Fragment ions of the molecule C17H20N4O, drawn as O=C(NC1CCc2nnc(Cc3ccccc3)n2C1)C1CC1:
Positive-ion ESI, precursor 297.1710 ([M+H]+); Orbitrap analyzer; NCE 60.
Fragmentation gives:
moderate | 186.1030 [C11H12N3+], 160.0872 [C9H10N3+], 108.0558 [C5H6N3+], 96.0557 [C4H6N3+], 70.0652 [C4H8N+], 41.0387 [C3H5+]
intense | 212.1187 [C13H14N3+], 152.0820, 134.0715 [C7H8N3+], 91.0543 [C7H7+], 69.0335 [C4H5O+], 68.0495 [C4H6N+]
